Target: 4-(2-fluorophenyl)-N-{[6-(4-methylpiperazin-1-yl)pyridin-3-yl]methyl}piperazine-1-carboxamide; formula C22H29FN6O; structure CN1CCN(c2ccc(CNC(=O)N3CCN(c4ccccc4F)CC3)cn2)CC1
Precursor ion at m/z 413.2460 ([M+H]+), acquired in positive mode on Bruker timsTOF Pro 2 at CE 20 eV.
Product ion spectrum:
strong (>30%): 178.135 190.135 413.245
medium (5-30%): 181.114 233.140
weak (<5%): 121.077 356.188
Collision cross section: 204.2
